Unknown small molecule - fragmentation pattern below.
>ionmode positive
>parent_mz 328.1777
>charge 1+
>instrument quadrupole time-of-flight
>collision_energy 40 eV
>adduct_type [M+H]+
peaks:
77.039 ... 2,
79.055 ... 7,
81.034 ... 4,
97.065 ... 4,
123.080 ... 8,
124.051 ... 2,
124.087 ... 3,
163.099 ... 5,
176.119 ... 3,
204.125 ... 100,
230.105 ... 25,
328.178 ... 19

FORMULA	C17H21N5O2
SMILES	Cc1cc(-n2nc(C)cc2NC(=O)C2CC3CCC2O3)nc(C)n1
